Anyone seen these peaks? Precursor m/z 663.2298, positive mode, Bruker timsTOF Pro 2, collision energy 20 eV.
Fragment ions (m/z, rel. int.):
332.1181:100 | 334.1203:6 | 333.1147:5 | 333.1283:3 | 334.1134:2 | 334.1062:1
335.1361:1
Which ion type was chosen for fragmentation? [2M+H]+. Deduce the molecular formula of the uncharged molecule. C15H17N5O2S. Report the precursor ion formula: C30H35N10O4S2+. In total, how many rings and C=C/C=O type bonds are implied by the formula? 10.
